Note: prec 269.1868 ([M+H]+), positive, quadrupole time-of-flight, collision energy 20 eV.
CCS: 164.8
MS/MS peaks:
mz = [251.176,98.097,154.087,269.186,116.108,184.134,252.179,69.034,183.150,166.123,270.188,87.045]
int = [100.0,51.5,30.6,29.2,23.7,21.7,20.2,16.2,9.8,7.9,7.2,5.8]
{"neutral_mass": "268.1787", "precursor_ion": "C14H25N2O3+", "formula": "C14H24N2O3", "groups": "amide, alcohol", "smiles": "CN(CC1(O)CCC1)C(=O)CCCNC(=O)C1CC1"}
